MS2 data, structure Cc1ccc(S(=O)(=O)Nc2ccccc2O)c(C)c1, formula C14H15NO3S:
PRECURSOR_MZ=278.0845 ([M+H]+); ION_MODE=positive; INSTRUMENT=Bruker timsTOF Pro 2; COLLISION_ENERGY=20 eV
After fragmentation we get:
> 30 %	105.0700 [C8H9+]; 109.0525 [C6H7NO+]
5–30 %	108.0446 [C6H6NO+]; 169.0324 [C8H9O2S+]
≤ 5 %	278.0849 [C14H16NO3S+]
CCS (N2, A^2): 161.5
